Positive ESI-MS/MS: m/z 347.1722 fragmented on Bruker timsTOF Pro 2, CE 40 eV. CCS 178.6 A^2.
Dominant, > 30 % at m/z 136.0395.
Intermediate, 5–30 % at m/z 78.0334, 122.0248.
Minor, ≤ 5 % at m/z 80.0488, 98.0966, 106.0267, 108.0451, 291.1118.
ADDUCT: [M+H]+
NEUTRAL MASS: 346.1641
FORMULA: C17H22N4O4
RDBE: 9
SMILES: COCc1nc(C2CCCCCN2C(=O)c2cccnc2OC)no1
NAME: 2-[5-(methoxymethyl)-1,2,4-oxadiazol-3-yl]-1-(2-methoxypyridine-3-carbonyl)azepane
